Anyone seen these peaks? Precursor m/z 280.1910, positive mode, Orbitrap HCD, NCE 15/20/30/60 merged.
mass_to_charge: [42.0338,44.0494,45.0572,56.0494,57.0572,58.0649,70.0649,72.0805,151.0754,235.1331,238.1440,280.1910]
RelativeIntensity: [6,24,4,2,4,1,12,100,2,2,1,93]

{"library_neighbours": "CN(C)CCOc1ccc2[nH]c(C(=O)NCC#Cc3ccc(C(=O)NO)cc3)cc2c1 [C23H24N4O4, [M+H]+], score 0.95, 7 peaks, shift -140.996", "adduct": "[M+H]+", "formula": "C16H25NO3", "precursor_ion": "C16H26NO3+", "fragments": "72.0805 C4H10N+; 70.0649 C4H8N+; 57.0572 C3H7N+; 45.0572 C2H7N+; 44.0494 C2H6N+; 42.0338 C2H4N+", "class": "Monoterpenoids", "groups": "ester; tertiary amine; benzene ring", "name": "Moxisylyte", "smiles": "CC(=O)Oc1cc(C(C)C)c(OCCN(C)C)cc1C"}
